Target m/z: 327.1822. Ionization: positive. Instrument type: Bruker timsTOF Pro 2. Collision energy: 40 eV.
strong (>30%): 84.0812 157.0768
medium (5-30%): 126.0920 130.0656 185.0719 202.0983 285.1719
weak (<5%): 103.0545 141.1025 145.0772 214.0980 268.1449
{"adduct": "[M+H]+", "formula": "C18H22N4O2", "smiles": "CC(=O)N1CCC(NC(=O)Cn2cc(-c3ccccc3)cn2)CC1"}
